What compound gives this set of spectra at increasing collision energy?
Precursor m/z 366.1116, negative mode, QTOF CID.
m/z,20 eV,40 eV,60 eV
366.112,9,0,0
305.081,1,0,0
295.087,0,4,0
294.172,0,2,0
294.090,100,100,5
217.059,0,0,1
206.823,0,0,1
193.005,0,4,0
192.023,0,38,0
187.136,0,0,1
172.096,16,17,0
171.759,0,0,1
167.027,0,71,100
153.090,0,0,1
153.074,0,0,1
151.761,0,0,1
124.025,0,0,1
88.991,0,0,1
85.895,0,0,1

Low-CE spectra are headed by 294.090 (C15H17ClNO3-); high-CE spectra are headed by 167.027 (C9H8ClO-).
1. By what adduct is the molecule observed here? [M-H]-
2. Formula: C18H22ClNO5
3. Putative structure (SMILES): C1CC(N(CCC(=O)O)C(=O)C2COc3ccc(Cl)cc3C2)CCO1
